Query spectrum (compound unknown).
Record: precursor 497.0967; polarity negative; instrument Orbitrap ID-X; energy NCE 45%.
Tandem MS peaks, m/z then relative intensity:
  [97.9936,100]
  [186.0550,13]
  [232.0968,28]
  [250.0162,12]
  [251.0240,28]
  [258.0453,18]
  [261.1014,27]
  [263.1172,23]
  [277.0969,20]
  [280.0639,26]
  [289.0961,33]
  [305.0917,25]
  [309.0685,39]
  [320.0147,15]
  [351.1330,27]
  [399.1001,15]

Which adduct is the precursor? [M-H]-. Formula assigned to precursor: C23H21N4O5S2-. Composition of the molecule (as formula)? C23H22N4O5S2. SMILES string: CCOC(=O)C1(C)C=C(Nc2ccc(S(=O)(=O)Nc3nccs3)cc2)C(=O)N1c1ccccc1.
